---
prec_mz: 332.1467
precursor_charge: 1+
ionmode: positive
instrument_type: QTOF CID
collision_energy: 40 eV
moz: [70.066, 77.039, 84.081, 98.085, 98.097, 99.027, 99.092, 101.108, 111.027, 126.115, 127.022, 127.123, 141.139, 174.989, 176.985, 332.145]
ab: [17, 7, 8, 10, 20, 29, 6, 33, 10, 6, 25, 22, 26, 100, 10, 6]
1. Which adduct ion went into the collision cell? [M+H]+
2. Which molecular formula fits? C14H25N3O2S2
3. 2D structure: C(C)c1ccc(S(=O)(=O)NCC(C)N2CCN(C)CC2)s1
4. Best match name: 5-ethyl-N-[2-(4-methylpiperazin-1-yl)propyl]thiophene-2-sulfonamide
